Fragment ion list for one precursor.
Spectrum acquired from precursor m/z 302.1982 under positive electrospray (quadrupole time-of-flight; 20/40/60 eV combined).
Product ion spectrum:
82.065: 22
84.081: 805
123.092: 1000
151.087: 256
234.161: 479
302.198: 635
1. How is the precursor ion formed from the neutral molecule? [M+H]+
2. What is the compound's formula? C16H23N5O
3. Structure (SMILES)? Cc1nn(C)c(C)c1CC(=O)N1CCCC(n2ccnc2)C1
